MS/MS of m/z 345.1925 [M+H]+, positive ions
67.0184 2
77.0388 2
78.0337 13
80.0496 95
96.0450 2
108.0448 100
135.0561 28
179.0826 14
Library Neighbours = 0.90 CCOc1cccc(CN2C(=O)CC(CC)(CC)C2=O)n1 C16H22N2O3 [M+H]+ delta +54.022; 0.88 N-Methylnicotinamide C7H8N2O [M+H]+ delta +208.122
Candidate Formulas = C18H24N4O3 (+1.1 ppm), C13H27F3N4OS (-1.6 ppm), C15H30F2O4S (+5.6 ppm), C15H28N4O3S (-8.7 ppm); 43 CHNOPSFCl formulas within 10 ppm
Formula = C18H24N4O3
Precursor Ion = C18H25N4O3+
Fragments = 135.0561 C7H7N2O+, 108.0448 C6H6NO+, 80.0496 C5H6N+
Smiles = CC(C)Oc1ncccc1CNC(=O)c1n[nH]c2c1CC(C)OC2C
Instrument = Bruker timsTOF Pro 2
Collision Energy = 60 eV
Ccs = 185.3
